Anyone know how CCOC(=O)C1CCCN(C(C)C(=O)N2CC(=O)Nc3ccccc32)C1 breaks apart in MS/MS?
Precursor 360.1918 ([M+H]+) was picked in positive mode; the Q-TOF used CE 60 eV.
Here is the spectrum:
<pre>
- 156.1027:1.00 = C8H14NO2+
- 110.0972:0.47 = C7H12N+
- 184.1339:0.20 = C10H18NO2+
- 138.0918:0.07 = C8H12NO+
- 84.0811:0.06 = C5H10N+
- 99.0446:0.05 = C5H7O2+
- 82.0654:0.05 = C5H8N+
- 70.0655:0.03 = C4H8N+
- 94.0658:0.02 = C6H8N+
</pre>
Ion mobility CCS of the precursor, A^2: 187.7
